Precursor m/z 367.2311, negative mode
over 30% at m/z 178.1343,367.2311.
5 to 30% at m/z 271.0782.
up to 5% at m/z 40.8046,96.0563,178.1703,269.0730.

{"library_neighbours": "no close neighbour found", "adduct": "[M-H]-", "candidate_formulas": "C19H30F2N4O (-1.1 ppm), C16H37ClN4OS (+1.9 ppm), C21H34ClFN2 (-2.9 ppm), C12H27F3N10 (+3.1 ppm); 15 CHNOPSFCl formulas within 5 ppm", "formula": "C19H30F2N4O", "fragments": "178.1343 C10H16N3-, 96.0563 C4H6N3-", "groups": "urea, pyrazole", "smiles": "Cc1cn(C2CCCCC2)nc1NC(=O)NC(C)C1CCC(F)(F)CC1", "instrument": "Orbitrap ID-X", "collision_energy": "20% (normalized)"}
